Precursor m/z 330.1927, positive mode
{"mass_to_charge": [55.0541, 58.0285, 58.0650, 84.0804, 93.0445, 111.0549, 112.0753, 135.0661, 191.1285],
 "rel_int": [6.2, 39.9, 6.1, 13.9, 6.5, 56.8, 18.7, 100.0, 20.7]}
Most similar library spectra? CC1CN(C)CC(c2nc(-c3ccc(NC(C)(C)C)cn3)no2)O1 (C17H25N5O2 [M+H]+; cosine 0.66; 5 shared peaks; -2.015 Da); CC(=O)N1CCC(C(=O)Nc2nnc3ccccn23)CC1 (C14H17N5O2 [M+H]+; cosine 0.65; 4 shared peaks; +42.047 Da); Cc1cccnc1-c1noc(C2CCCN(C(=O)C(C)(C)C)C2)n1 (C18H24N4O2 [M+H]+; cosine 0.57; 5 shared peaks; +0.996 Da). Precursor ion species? [M+H]+. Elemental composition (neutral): C17H23N5O2. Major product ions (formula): 191.1285 C10H15N4+; 135.0661 C6H7N4+; 112.0753 C6H10NO+; 84.0804 C5H10N+; 58.0285 C2H4NO+. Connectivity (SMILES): CC(C)(C)Nc1ccc(-c2noc(C3(C(=O)NC)CCC3)n2)nc1. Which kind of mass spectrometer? Orbitrap ID-X. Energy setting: 60% (normalized).
